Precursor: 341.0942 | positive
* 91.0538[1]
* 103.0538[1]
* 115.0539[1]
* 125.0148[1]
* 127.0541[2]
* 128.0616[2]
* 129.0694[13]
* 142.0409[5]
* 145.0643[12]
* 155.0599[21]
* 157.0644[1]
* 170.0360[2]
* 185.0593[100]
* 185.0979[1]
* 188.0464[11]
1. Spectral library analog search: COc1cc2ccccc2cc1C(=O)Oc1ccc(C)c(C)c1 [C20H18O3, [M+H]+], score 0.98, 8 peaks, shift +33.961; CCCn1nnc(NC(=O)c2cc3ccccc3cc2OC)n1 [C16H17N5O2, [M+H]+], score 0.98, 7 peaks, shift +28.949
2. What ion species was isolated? [M+H]+
3. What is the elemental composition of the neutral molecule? C18H16N2O3S
4. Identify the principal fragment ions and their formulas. 185.0593 C12H9O2+; 145.0643 C10H9O+; 129.0694 C10H9+
5. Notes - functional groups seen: amide, methoxy, benzene ring, thiophene
6. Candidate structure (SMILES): CNC(=O)c1ccsc1NC(=O)c1cc2ccccc2cc1OC
7. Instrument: Orbitrap ID-X
8. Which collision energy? 60% (normalized)
